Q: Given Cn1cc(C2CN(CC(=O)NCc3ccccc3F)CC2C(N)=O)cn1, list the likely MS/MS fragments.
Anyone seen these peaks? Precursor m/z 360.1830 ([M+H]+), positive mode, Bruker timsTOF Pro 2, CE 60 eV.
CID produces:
95.0614 100;
133.0772 67;
109.0460 51 C7H6F+;
135.0926 38;
136.0886 33;
161.0722 21;
121.0770 19;
162.1032 17;
178.0986 17;
106.0660 17;
109.0770 16;
149.0722 15;
94.0659 15;
118.0561 14;
124.0881 14;
107.0625 12
Collision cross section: 192.2
